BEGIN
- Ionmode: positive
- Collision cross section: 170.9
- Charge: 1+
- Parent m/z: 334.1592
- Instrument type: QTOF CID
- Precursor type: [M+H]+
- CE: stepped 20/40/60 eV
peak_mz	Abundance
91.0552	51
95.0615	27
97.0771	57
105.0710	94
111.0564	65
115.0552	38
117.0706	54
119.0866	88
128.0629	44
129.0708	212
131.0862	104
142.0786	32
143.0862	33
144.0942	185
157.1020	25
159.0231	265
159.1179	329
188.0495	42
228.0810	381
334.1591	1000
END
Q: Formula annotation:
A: C17H23N3O2S
Q: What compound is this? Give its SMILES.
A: Cc1ccc(C)c(C2CCCN2S(=O)(=O)c2c(C)cnn2C)c1
